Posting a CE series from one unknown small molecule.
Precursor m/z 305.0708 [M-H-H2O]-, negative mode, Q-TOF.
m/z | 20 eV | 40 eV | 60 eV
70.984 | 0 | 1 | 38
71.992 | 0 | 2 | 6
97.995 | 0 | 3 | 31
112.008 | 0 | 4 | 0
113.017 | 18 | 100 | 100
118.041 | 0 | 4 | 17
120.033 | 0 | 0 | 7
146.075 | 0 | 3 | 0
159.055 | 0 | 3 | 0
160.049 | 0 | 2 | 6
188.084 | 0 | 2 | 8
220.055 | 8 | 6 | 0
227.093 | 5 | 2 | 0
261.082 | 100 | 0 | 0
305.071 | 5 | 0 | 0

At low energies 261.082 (C14H14ClN2O-) dominates the spectrum; 113.017 (C6H6Cl-) does so at high energies.
Annotate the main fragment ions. 261.082 C14H14ClN2O-, 113.017 C6H6Cl-. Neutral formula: C15H17ClN2O4. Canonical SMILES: C1CCCC(=O)N(CC(=O)Nc2ccc(C(=O)O)c(Cl)c2)C1.
